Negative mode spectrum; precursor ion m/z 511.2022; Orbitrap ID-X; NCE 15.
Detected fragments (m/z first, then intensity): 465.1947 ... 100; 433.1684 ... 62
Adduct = [M+HCOO]-
Neutral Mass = 466.2039
Formula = C25H30N4O3S
Class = Amino acids, peptides, and analogues
Smiles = COC(=O)C(CCSC)NC(=O)c1ccc(CNCc2cnc[nH]2)cc1-c1ccccc1C
